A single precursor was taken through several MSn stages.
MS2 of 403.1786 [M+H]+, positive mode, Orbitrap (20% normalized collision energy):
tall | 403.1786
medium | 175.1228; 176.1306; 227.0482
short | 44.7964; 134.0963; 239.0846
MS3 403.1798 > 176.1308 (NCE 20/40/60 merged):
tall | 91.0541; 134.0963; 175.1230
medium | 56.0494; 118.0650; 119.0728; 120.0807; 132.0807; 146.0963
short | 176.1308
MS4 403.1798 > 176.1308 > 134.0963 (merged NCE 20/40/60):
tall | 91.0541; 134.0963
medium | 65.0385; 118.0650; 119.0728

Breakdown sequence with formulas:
C20H27N4O3S+ -(C9H11N2O3S)-> C11H16N2+ -(C2H4N)-> C9H12N+
- Elemental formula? C20H26N4O3S
- Tentative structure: Cc1ccccc1N1CCN(S(=O)(=O)c2cc3n(c2)CCCN(C)C3=O)CC1
- Which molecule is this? 2-METHYL-8-{[4-(2-METHYLPHENYL)PIPERAZIN-1-YL]SULFONYL}-1H,2H,3H,4H,5H-PYRROLO[1,2-A][1,4]DIAZEPIN-1-ONE
